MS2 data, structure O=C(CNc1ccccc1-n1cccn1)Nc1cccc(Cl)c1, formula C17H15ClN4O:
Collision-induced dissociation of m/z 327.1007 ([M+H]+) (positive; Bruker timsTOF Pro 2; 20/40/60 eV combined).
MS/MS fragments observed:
92.050	5
102.034	2
118.065	3
119.061	5
128.050	3
129.047	4
131.061	8
132.069	27
143.061	5
145.076	23
155.061	12
170.072	2
171.079	3
172.088	100
327.101	10
